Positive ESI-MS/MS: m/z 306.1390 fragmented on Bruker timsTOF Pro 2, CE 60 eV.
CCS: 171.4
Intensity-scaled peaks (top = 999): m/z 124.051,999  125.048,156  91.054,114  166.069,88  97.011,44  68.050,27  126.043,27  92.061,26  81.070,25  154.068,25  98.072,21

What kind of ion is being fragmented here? [M+H]+
Which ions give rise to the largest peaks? 166.069 C9H12NS+, 124.051 C5H6N3O+, 97.011 C5H5S+
Which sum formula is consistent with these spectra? C14H19N5OS
Which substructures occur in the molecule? amide; aniline nitrogen; pyrazole; thiazole
In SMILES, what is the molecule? Cc1nc2c(s1)CCCC2CNC(=O)c1cnn(C)c1N
Compound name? 5-amino-1-methyl-N-[(2-methyl-4,5,6,7-tetrahydro-1,3-benzothiazol-4-yl)methyl]-1H-pyrazole-4-carboxamide
